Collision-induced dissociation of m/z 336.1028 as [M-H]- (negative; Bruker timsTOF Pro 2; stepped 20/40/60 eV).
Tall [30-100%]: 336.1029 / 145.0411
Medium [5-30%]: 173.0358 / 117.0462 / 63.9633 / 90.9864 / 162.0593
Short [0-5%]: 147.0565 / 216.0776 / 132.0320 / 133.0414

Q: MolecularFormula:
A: C15H19N3O4S
Q: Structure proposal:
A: CC1CCN(C(=O)Cn2c(=O)[nH]c3ccccc32)CCS1(=O)=O
